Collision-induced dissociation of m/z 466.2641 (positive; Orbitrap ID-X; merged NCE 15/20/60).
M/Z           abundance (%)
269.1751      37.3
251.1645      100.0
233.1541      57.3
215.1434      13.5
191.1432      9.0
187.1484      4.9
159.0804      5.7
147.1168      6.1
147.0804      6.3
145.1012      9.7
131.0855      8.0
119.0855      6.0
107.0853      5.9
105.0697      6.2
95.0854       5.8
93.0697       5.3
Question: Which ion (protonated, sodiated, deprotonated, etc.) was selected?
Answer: [M+NH4]+
Question: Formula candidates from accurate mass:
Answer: C21H36O10 (-1.3 ppm), C22H32N4O6 (-4.3 ppm), C13H28F4N10O3 (+4.6 ppm), C21H38FN2O3PS (-4.9 ppm); 72 CHNOPSFCl formulas within 5 ppm
Question: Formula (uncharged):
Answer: C21H36O10
Question: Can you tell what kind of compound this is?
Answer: Prenol lipids / Terpene glycosides
Question: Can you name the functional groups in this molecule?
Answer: ketone, alcohol, glycoside
Question: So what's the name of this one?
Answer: Atractyloside A
Question: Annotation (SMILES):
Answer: CC(C)(OC1OC(CO)C(O)C(O)C1O)C1CCC(O)(CO)C2CC(=O)C(C)(O)C2C1
